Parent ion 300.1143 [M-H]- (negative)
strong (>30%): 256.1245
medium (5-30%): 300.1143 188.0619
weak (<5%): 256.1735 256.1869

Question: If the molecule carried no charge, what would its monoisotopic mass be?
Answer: 301.1227
Question: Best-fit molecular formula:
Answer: C16H16FN3O2
Question: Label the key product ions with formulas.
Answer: 256.1245 C15H15FN3-
Question: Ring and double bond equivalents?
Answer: 10
Question: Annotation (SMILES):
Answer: O=C(O)C1CCCN(c2ccc(-c3ccc(F)cc3)nn2)C1
Question: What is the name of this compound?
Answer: 1-[6-(4-fluorophenyl)pyridazin-3-yl]piperidine-3-carboxylic acid
Question: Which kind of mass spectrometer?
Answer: Orbitrap ID-X
Question: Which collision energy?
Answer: NCE 30%
